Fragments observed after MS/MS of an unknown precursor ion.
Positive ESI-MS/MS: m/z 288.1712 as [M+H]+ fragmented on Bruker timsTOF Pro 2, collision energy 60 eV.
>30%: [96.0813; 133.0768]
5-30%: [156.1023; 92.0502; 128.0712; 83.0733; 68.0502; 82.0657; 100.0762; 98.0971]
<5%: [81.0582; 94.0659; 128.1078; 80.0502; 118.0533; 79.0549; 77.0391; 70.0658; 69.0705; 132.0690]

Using [M+H]+, the arithmetic 288.1712 - 1.0073 gives 287.1639 Da for M.
Candidates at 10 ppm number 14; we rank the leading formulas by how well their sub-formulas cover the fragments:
C16H21N3O2 +1.9 ppm, 100%
C13H22FN3O3 -2.1 ppm, 85%
C14H26NO3P -3.9 ppm, 85%
C13H25N3O2S -9.8 ppm, 85%
C9H18FN9O +7.3 ppm, 84%
best_formula=C16H21N3O2 ppm_error=+1.9 rdbe=8
Major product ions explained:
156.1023 C8H14NO2+, loss of C8H8N2
133.0768 C8H9N2+, loss of C8H13NO2
128.0712 C6H10NO2+, loss of C10H12N2
100.0762 C5H10NO+, loss of C11H12N2O
96.0813 C6H10N+, loss of C10H12N2O2
92.0502 C6H6N+, loss of C10H16N2O2
83.0733 C5H9N+, loss of C11H13N2O2
82.0657 C5H8N+, loss of C11H14N2O2
68.0502 C4H6N+, loss of C12H16N2O2
Pretty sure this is COC(=O)CN1CCCCC1c1nc2ccccc2n1C - formula checks out as C16H21N3O2.
